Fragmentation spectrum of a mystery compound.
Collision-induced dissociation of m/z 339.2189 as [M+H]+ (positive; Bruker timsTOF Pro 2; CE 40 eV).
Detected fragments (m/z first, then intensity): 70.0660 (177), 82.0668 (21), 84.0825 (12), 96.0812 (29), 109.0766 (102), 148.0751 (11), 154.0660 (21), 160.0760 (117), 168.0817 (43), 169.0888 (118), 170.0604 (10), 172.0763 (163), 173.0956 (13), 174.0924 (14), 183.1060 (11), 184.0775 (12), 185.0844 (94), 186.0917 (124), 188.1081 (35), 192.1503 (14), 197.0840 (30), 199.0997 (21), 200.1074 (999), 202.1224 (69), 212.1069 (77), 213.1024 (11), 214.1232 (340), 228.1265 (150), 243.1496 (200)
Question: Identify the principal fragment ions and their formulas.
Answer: 243.1496 C15H19N2O+; 214.1232 C14H16NO+; 200.1074 C13H14NO+
Question: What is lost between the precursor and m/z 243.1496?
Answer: C5H8N2
Question: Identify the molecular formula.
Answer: C20H26N4O
Question: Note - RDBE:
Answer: 10
Question: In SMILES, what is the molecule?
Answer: COc1ccc2[nH]cc(C3CCN(CCc4ccnn4C)CC3)c2c1
